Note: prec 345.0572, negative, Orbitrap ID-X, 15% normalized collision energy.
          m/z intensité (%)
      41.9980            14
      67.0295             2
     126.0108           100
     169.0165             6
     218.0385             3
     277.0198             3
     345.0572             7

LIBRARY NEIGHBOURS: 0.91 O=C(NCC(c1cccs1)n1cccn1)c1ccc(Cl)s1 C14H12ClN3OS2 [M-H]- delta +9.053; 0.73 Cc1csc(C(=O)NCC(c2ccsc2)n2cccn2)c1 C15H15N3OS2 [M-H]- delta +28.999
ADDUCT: [M-H]-
NEUTRAL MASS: 346.0655
FORMULA: C16H15ClN4OS
SMILES: O=C(NCC(c1ccsc1)n1cccn1)Nc1ccccc1Cl
